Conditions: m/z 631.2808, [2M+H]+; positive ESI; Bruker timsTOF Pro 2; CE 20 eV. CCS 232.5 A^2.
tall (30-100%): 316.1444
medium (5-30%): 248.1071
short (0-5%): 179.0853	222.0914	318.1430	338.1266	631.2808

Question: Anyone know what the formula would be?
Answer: C12H21N5O3S
Question: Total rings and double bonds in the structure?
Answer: 5
